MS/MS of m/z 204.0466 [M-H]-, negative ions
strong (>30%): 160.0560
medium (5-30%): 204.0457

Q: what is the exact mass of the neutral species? 205.0539. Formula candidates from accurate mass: C11H8FNO2 (-0.1 ppm), C6H9ClFN5 (+4.0 ppm), C6H11F4NS (-4.7 ppm). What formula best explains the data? C11H8FNO2. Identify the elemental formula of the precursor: C11H7FNO2-. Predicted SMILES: O=C(O)c1c[nH]cc1-c1ccc(F)cc1. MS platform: Orbitrap ID-X. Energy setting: NCE 15%.
